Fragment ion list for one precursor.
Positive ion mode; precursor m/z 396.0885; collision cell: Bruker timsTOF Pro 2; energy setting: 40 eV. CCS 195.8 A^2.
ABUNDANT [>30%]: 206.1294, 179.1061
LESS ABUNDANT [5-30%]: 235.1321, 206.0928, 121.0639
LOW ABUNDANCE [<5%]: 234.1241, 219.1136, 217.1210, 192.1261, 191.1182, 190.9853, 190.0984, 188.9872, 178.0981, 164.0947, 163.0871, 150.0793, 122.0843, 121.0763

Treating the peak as [M+H]+ leaves a neutral of 396.0885 - 1.0073 = 395.0812 Da.
Tolerance 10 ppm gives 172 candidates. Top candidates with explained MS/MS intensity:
C14H14FN7O4S +0.1 ppm, 100%
C15H20Cl2FN3O4 -0.7 ppm, 100%
C13H16ClF2N5O5 +1.1 ppm, 100%
C18H19Cl2N3O3 +2.2 ppm, 100%
Tied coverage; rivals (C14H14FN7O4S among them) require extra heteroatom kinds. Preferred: C18H19Cl2N3O3, +2.2 ppm, RDBE 10.
Key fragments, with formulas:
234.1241 C12H16N3O2+, loss of C6H4Cl2O
206.1294 C11H16N3O+, loss of C7H4Cl2O2
206.0928 C10H12N3O2+, loss of C8H8Cl2O
121.0639 C8H9O+, loss of C10H11Cl2N3O2
With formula C18H19Cl2N3O3, the structure that explains the spectrum is CC(Oc1cccc(Cl)c1Cl)C(=O)Nc1ccc(N2CCOCC2)cn1.
